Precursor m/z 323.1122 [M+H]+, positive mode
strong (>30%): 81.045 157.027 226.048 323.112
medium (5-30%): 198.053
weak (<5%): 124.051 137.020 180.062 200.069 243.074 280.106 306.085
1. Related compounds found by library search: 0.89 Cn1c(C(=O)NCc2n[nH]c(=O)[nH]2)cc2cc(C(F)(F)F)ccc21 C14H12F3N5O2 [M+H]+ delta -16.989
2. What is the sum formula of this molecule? C15H13F3N4O
3. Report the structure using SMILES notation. Cn1c(C(=O)NCc2ncc[nH]2)cc2cc(C(F)(F)F)ccc21
4. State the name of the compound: N-[(1H-imidazol-2-yl)methyl]-1-methyl-5-(trifluoromethyl)-1H-indole-2-carboxamide
5. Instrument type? Bruker timsTOF Pro 2
6. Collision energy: stepped 20/40/60 eV
7. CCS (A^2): 178.9
